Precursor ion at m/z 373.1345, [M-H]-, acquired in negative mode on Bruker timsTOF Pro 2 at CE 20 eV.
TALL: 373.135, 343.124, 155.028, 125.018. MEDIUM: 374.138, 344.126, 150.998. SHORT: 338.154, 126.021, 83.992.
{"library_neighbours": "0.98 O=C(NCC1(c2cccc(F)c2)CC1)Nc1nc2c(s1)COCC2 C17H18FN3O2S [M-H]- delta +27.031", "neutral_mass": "374.1413", "formula": "C18H22N4O3S", "smiles": "CN(C)C(=O)c1cccc(CCNC(=O)Nc2nc3c(s2)COCC3)c1"}
